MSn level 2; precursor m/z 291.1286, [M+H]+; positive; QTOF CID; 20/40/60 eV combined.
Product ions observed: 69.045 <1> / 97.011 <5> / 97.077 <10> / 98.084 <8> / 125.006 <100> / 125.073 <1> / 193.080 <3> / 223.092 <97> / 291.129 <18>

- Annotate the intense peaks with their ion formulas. 223.092 C11H15N2OS+, 125.006 C6H5OS+, 98.084 C5H10N2+, 97.077 C5H9N2+, 97.011 C5H5S+
- What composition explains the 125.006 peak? C6H5OS+
- Composition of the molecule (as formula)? C14H18N4OS
- Functional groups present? amide, tertiary amine, piperazine, thiophene, imidazole
- Predicted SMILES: Cc1ccc(C(=O)N2CCN(C)C(c3ncc[nH]3)C2)s1
- What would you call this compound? 2-(1H-imidazol-2-yl)-1-methyl-4-(5-methylthiophene-2-carbonyl)piperazine
